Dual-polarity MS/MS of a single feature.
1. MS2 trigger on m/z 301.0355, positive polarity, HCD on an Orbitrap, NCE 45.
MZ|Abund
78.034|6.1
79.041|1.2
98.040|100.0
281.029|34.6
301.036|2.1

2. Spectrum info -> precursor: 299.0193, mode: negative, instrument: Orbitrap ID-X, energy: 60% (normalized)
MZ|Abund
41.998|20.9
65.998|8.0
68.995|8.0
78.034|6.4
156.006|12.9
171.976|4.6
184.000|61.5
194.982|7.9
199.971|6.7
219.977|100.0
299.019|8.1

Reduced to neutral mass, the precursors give 300.0282 from 301.0355 as [M+H]+; 300.0266 from 299.0193 as [M-H]-.
1. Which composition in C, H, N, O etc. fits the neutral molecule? C13H8ClF3N2O
2. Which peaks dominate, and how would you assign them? from the [M+H]+ precursor, 281.029 C13H8ClF2N2O+; 78.034 C5H4N+
3. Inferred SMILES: O=C(Nc1cc(Cl)ccc1C(F)(F)F)c1ccncc1
4. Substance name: N-[5-chloro-2-(trifluoromethyl)phenyl]isonicotinamide
